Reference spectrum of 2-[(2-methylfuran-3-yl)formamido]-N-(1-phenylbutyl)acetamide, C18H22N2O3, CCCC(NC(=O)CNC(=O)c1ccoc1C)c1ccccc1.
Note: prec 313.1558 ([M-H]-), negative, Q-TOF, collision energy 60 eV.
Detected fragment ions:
strong (>30%): 81.035
medium (5-30%): 94.029 77.040 108.046 93.036 124.042 138.057 110.062 120.046 95.037 84.009
weak (<5%): 116.058
